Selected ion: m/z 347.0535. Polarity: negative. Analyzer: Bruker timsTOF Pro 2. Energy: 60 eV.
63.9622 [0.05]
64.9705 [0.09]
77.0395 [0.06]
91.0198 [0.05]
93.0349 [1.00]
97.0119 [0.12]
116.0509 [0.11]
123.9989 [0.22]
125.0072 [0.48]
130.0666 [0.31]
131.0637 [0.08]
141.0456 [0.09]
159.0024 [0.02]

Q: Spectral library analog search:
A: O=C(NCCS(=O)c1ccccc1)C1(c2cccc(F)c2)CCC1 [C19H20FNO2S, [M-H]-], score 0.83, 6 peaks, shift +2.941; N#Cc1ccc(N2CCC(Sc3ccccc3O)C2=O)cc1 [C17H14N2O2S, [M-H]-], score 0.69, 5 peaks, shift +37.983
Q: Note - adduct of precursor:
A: [M-H]-
Q: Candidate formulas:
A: C16H16N2O3S2 (+1.6 ppm), C11H11F3N6O2S (-2.5 ppm), C11H16F4N2O2S2 (+5.3 ppm), C16H13FN2O4S (+8.0 ppm); 124 CHNOPSFCl formulas within 10 ppm
Q: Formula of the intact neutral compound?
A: C16H16N2O3S2
Q: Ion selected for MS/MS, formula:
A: C16H15N2O3S2-
Q: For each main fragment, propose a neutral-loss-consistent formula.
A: 125.0072 C6H5OS-, 123.9989 C6H4OS-, 116.0509 C8H6N-, 97.0119 C5H5S-, 77.0395 C6H5-, 64.9705 HO2S-, 63.9622 O2S-
Q: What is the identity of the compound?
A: N-[2-(benzenesulfinyl)ethyl]-4-cyano-2-methylbenzene-1-sulfonamide
Q: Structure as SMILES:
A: Cc1cc(C#N)ccc1S(=O)(=O)NCCS(=O)c1ccccc1
